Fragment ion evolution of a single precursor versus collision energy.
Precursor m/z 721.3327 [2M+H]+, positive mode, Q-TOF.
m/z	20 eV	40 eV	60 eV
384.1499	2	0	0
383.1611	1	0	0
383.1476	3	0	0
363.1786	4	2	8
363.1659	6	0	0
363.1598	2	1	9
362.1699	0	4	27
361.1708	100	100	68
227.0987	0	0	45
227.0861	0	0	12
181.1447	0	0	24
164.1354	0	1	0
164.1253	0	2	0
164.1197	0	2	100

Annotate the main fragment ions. 181.1447 C9H17N4+; 164.1197 C9H14N3+. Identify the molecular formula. C18H24N4O2S. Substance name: N-[2-(propan-2-yl)-5H,6H,7H,8H-[1,2,4]triazolo[1,5-a]pyridin-8-yl]-2,3-dihydro-1H-indene-2-sulfonamide. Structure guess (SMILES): CC(C)c1nc2n(n1)CCCC2NS(=O)(=O)C1Cc2ccccc2C1.
